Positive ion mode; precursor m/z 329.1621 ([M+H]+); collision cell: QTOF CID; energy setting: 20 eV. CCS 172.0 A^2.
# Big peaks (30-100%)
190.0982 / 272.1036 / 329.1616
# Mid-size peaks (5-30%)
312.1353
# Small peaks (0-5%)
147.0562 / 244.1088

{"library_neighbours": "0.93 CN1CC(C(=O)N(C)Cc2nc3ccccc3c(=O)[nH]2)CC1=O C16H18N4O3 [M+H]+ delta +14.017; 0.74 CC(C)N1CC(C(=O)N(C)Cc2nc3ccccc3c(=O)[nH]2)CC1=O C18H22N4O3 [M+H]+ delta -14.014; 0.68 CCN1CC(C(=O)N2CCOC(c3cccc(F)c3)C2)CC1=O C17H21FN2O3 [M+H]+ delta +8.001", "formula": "C17H20N4O3", "smiles": "c12ccccc1c(=O)[nH]c(CN(C)C(=O)C1CC(=O)N(CC)C1)n2", "name": "1-ethyl-N-methyl-5-oxo-N-[(4-oxo-3,4-dihydroquinazolin-2-yl)methyl]pyrrolidine-3-carboxamide"}
